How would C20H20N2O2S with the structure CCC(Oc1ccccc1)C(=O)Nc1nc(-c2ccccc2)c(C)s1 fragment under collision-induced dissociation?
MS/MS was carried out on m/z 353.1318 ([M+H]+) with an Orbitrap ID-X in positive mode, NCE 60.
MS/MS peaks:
245.0748  6
231.0954  50
217.0432  100
191.0636  31
190.0558  23
189.0478  4
157.0756  4
156.9848  5
149.0416  26
148.0338  4
147.0260  6
135.0800  7
134.0181  8
130.0647  3
116.0616  4
115.0538  6
107.0486  23
105.0694  6
95.0486  7
79.0537  2
